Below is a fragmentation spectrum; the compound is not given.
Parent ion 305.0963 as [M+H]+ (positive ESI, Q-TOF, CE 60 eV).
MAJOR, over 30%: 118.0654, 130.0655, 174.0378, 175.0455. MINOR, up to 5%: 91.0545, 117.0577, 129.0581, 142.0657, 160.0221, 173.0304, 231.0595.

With [M+H]+ as the ion type, we get M = 305.0963 - 1.0073 = 304.0890.
Elemental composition C15H16N2O3S (+2.8 ppm, RDBE 9), picked from 59 formulas within 10 ppm.
Sub-formulas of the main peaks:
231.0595 C12H11N2OS+, loss of C3H6O2 (methyl acetate or propionic acid)
175.0455 C10H9NS+, loss of C5H8NO3
174.0378 C10H8NS+, loss of C5H9NO3
Which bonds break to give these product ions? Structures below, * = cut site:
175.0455 *c1ccc(-c2ccncc2C)s1
174.0378 *c1ccc(-c2ccncc2C)s1
ID: Cc1cnccc1-c1ccc(C(=O)N2CC(O)(CO)C2)s1  FORMULA: C15H16N2O3S
